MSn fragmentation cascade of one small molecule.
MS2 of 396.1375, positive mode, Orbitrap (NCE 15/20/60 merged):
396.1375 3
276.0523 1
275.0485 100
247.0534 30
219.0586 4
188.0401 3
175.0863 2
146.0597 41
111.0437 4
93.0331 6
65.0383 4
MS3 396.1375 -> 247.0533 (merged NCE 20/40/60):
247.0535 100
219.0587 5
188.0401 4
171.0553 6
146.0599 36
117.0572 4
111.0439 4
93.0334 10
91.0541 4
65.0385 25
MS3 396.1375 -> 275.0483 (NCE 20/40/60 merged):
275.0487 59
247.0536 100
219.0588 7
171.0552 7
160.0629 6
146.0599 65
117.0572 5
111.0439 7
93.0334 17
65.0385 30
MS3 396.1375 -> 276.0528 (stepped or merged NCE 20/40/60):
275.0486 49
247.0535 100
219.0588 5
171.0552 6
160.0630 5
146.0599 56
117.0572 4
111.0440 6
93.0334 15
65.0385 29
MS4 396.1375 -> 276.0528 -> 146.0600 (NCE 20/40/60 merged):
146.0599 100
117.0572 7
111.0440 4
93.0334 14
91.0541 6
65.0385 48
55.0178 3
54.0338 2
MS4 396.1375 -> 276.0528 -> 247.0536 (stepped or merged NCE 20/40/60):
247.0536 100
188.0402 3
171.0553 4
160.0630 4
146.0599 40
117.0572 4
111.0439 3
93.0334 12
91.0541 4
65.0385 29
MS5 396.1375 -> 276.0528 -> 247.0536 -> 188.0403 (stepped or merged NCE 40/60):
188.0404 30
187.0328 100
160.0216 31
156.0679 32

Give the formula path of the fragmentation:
C21H22N3O3S+ -(C9H11NO)-> C12H11N2O2S+
C21H22N3O3S+ -(C8H11N)-> C13H11N2O3S+
adduct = [M+H]+
formula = C21H21N3O3S
smiles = COc1ccccc1-n1ccnc(SCC(=O)Nc2cc(C)ccc2C)c1=O
